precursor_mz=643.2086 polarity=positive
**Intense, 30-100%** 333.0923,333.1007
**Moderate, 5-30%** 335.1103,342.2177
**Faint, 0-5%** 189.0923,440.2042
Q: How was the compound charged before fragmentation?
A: [2M+Na]+
Q: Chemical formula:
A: C13H18N4O3S
Q: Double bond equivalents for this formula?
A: 7
Q: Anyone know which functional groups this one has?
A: amide, methoxy, thioether, furan
Q: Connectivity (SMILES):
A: COCCn1cnnc1SCC(=O)N(C)Cc1ccco1
Q: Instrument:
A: Bruker timsTOF Pro 2
Q: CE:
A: 20 eV
Q: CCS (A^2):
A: 248.1
